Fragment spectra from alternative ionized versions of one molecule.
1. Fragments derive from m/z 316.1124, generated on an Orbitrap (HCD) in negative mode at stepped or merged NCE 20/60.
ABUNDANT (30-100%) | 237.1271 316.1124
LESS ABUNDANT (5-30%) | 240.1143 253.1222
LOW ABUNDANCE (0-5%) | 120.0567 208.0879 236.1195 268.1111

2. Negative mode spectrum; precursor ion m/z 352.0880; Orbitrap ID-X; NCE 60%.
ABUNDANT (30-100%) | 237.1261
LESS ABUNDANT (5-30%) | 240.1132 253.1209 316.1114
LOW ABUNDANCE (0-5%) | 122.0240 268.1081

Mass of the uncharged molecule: 317.1197 from 316.1124 as [M-H]-, 317.1186 from 352.0880 as [M+Cl]-.
formula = C16H19N3O2S
fragments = from the [M+Cl]- precursor, 316.1114 C16H18N3O2S-, 237.1261 C15H15N3-
smiles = CCc1cc(Nc2ccc(S(C)(=O)=O)cc2)nc(C2CC2)n1
name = 2-cyclopropyl-6-ethyl-N-(4-methanesulfonylphenyl)pyrimidin-4-amine
